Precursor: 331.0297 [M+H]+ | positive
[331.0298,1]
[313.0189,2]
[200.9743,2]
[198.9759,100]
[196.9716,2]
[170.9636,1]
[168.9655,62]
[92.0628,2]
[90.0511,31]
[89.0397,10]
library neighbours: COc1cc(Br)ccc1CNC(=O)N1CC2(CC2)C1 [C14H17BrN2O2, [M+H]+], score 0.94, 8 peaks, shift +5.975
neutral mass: 330.0215
formula: C12H15BrN2O4
precursor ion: C12H16BrN2O4+
fragments: 198.9759 C8H8BrO+, 168.9655 C7H6Br+, 89.0397 C7H5+
smiles: COc1cc(Br)ccc1CNC(=O)NCCC(=O)O
name: 3-({[(4-bromo-2-methoxyphenyl)methyl]carbamoyl}amino)propanoic acid
instrument: Bruker timsTOF Pro 2
collision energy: stepped 20/40/60 eV
ccs: 166.6
